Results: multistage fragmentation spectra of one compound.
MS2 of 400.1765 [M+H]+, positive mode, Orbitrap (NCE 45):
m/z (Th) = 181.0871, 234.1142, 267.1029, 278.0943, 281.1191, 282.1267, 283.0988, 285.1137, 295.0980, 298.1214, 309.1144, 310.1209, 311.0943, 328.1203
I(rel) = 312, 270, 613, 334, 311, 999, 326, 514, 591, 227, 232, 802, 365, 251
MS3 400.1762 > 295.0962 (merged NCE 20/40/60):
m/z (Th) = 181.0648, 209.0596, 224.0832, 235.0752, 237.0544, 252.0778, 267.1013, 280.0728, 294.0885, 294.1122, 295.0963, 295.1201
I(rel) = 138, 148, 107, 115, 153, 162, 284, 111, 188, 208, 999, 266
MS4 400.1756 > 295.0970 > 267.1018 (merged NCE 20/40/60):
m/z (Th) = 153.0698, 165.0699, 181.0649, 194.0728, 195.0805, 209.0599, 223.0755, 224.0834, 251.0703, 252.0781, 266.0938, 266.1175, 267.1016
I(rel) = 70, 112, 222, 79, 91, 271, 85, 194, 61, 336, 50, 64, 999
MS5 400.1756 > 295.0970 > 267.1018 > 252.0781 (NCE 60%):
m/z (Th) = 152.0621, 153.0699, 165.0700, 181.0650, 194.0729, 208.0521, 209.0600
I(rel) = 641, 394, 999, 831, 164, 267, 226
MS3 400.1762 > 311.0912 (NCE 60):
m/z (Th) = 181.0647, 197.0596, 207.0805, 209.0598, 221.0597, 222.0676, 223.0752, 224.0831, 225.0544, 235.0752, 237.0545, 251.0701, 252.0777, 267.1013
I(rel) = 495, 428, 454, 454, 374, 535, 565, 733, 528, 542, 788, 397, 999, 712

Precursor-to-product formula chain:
C22H26NO6+ -(C4H11NO2)-> C18H15O4+ -(CO)-> C17H15O3+ -(CH3)-> C16H12O3+
C22H26NO6+ -(C4H11NO)-> C18H15O5+
Composition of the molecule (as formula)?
C22H25NO6
So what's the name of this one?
colchicine
Best-matching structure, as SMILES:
COc1cc2c(c(OC)c1OC)-c1ccc(OC)c(=O)cc1C(NC(C)=O)CC2
Most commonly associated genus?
Colchicum
